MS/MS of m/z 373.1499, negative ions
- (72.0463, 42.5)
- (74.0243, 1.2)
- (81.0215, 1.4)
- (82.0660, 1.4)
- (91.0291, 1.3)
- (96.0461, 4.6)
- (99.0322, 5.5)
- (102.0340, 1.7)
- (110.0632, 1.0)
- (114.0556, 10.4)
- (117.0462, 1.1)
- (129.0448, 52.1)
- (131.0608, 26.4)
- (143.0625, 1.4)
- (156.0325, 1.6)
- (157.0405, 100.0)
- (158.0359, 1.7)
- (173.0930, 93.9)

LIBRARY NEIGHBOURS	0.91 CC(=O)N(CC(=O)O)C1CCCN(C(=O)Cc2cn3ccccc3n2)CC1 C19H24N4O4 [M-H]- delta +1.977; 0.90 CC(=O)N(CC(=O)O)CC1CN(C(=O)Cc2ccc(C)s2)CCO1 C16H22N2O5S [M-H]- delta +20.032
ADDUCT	[M-H]-
FORMULA	C18H22N4O5
PRECURSOR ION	C18H21N4O5-
FRAGMENTS	173.0930 C7H13N2O3-, 157.0405 C9H5N2O-, 131.0608 C8H7N2-, 129.0448 C8H5N2-, 114.0556 C5H8NO2-, 96.0461 C5H6NO-, 72.0463 C3H6NO-
SMILES	c1(CC(=O)N2CCOC(CN(CC(=O)O)C(C)=O)C2)cn2ccccc2n1
INSTRUMENT	Bruker timsTOF Pro 2
COLLISION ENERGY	60 eV
CCS	184.7
